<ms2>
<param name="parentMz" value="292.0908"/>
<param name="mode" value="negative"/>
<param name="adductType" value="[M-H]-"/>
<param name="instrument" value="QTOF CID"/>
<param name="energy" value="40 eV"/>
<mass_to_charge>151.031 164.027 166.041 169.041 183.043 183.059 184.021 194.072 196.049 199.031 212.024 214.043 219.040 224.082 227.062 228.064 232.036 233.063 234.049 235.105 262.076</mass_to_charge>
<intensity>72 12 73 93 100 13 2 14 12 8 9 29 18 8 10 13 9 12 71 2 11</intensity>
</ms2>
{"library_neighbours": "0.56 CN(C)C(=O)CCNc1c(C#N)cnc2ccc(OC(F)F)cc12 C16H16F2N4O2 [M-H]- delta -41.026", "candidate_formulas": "C14H13F2N3O2 (+1.7 ppm), C17H12FN3O (+5.6 ppm), C8H15F4N3O4 (-6.1 ppm), C11H17F2N3O2S (-9.8 ppm); 34 CHNOPSFCl formulas within 10 ppm", "formula": "C14H13F2N3O2", "smiles": "CC(CO)Nc1c(C#N)cnc2ccc(OC(F)F)cc12"}
